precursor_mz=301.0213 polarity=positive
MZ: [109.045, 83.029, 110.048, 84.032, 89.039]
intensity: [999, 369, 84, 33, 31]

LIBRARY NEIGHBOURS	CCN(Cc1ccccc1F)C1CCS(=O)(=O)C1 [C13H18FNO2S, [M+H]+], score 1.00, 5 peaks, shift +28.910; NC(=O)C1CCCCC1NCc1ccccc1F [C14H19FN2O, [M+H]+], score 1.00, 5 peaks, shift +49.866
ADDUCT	[M+H]+
FORMULA	C12H10ClFN2O2S
DIAGNOSTIC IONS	109.045 = fluorobenzyl
SMILES	O=S(=O)(Cc1cccc(F)c1)Nc1cc(Cl)ccn1
INSTRUMENT	Bruker timsTOF Pro 2
COLLISION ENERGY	60 eV
CCS	156.4
